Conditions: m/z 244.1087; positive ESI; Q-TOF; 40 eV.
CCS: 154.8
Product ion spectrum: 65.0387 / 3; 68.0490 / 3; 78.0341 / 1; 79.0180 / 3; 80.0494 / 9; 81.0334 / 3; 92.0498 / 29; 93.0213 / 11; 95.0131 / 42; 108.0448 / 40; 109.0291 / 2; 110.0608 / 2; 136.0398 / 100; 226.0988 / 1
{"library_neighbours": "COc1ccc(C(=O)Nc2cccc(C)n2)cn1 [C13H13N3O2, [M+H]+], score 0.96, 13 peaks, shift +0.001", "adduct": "[M+H]+", "formula": "C13H13N3O2", "fragments": "136.0398 C7H6NO2+, 108.0448 C6H6NO+, 92.0498 C6H6N+", "smiles": "COc1ccc(C(=O)Nc2cc(C)ccn2)cn1", "name": "6-methoxy-N-(4-methylpyridin-2-yl)pyridine-3-carboxamide"}
